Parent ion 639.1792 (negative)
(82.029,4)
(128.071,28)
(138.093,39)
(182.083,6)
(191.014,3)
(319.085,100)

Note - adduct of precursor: [2M-H]-. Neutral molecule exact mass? 320.0928. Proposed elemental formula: C16H17ClN2O3. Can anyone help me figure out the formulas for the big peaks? 319.085 C16H16ClN2O3-, 128.071 C6H10NO2-, 82.029 C4H4NO-. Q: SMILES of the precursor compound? c1(-c2ccc(Cl)cc2)cc(CN2CCCC2CC(=O)O)on1. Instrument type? Bruker timsTOF Pro 2. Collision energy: 40 eV. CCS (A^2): 256.9.
